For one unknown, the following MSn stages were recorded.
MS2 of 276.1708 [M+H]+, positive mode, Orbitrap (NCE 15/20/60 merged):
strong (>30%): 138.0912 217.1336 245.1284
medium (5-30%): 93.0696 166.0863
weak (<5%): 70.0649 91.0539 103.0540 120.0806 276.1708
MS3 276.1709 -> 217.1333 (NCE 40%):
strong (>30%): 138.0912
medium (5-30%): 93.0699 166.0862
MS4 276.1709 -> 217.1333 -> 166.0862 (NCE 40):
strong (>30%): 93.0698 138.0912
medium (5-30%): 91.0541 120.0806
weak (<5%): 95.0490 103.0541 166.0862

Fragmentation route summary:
C15H22N3O2+ -(C2H5NO)-> C13H17N2O+
formula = C15H21N3O2
smiles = CNC(=O)C1CCCN1C(=O)c1ccc(C(C)C)cn1
